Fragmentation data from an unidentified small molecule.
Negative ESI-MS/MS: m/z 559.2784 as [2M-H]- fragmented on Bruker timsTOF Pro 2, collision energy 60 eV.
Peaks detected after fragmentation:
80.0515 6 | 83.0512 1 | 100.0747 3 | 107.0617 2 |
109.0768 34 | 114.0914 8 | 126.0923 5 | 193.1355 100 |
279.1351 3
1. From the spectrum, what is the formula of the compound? C14H20N2O4
2. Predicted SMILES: CCCCC(=O)N1CCC(c2cc(C(=O)O)on2)CC1
